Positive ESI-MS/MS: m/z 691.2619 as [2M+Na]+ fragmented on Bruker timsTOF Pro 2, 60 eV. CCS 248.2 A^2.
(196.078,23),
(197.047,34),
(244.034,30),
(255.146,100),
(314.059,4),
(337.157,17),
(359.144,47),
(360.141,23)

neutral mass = 334.1351
formula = C17H22N2O3S
name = 2-{1-[2-(cyclohex-1-en-1-yl)acetyl]piperidin-4-yl}-1,3-thiazole-5-carboxylic acid
smiles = O=C(O)c1cnc(C2CCN(C(=O)CC3=CCCCC3)CC2)s1
